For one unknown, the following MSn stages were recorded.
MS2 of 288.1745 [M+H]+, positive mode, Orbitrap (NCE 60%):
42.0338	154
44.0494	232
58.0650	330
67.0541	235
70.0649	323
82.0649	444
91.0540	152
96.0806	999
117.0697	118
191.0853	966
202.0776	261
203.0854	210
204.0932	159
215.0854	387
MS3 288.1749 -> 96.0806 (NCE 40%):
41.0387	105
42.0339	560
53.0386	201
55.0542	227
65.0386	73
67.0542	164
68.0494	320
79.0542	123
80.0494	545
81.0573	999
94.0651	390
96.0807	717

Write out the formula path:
C21H22N+ -(C15H12)-> C6H10N+
Deduce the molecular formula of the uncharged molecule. C21H21N. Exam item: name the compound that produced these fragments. Cyproheptadine. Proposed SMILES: CN1CCC(=C2c3ccccc3C=Cc3ccccc32)CC1.
